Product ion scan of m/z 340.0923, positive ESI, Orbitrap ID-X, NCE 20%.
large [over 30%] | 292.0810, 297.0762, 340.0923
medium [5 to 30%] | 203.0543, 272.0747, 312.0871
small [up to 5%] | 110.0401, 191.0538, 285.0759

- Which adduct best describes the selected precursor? [M+H]+
- MONOISOTOPIC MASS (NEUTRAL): 339.0856
- Possible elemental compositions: C13H9F4N7 (-1.6 ppm), C10H16ClF2N7S (+1.7 ppm), C10H15F6N3OS (+3.0 ppm), C10H18F5N3S2 (-3.6 ppm); 42 CHNOPSFCl formulas within 5 ppm
- Neutral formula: C13H9F4N7
- Rings/DBs: 11
- Structure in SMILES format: CNc1ncc(-c2nnnn2-c2ccc(F)cc2)c(C(F)(F)F)n1
